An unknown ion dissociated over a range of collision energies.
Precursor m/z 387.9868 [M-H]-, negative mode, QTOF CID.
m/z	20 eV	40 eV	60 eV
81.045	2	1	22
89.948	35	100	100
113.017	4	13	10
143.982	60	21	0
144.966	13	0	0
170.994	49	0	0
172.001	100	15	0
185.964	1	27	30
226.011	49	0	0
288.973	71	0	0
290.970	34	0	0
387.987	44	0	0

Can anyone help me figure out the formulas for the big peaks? 226.011 C8H8N3OS2-; 172.001 C5H6N3S2-; 143.982 C4H4N2S2-
What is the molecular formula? C13H13Cl2N5OS2
Candidate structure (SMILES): CC(Sc1nnc(NC2CC2)s1)C(=O)Nc1ncc(Cl)cc1Cl
